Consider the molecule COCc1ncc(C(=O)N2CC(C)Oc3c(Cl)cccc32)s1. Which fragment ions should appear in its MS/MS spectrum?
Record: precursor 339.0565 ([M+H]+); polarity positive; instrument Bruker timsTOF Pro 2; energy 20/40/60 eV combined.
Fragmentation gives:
307.0312: 999 "C14H12ClN2O2S+", 220.0534: 156, 339.0573: 155 "C15H16ClN2O3S+", 266.0024: 151 "C12H9ClNO2S+", 261.0432: 120, 245.0120: 113,
274.0508: 103, 238.0096: 100, 267.0044: 98, 272.0620: 76 "C14H12N2O2S+", 243.0232: 76, 221.0120: 71,
273.0433: 67, 249.0553: 65, 203.0161: 61, 263.0589: 55, 222.0335: 53, 231.0316: 51,
154.0063: 49 "C7H5ClNO+", 257.0400: 46
CCS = 177.6
